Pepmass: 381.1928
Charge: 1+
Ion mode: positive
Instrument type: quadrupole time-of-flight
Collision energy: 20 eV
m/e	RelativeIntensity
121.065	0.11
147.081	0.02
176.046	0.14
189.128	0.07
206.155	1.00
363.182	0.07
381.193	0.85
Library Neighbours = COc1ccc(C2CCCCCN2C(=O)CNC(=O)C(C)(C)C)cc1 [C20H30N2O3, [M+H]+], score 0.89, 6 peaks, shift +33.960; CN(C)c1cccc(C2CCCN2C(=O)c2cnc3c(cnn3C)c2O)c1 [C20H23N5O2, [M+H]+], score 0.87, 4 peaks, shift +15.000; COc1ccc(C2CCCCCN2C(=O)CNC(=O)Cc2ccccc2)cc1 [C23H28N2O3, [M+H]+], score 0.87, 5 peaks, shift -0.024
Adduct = [M+H]+
Candidate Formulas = C21H24N4O3 (+1.8 ppm), C16H24F4N4O2 (+5.2 ppm), C16H30FN2O5P (-5.6 ppm), C14H29FN6OS2 (+7.1 ppm), C11H28N10OS2 (-8.9 ppm); 68 CHNOPSFCl formulas within 10 ppm
Formula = C21H24N4O3
Fragments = 363.182 C21H23N4O2+, 206.155 C13H20NO+, 189.128 C13H17O+, 176.046 C8H6N3O2+, 121.065 C8H9O+
Smiles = C1CCCN(C(=O)c2cnc3c(cnn3C)c2O)C(c2ccc(OC)cc2)C1
